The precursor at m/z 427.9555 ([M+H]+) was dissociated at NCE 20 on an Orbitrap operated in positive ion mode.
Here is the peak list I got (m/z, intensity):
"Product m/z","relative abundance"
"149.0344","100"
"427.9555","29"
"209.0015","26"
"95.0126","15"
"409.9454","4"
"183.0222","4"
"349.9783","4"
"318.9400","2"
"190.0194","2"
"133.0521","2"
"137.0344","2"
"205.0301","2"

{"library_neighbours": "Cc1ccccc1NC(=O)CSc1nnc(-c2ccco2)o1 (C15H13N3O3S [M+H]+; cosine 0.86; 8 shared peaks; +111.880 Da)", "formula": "C14H10IN3O3S", "name": "2-{[5-(2-furyl)-1,3,4-oxadiazol-2-yl]sulfanyl}-N-(4-iodophenyl)acetamide", "smiles": "O=C(CSc1nnc(-c2ccco2)o1)Nc1ccc(I)cc1"}
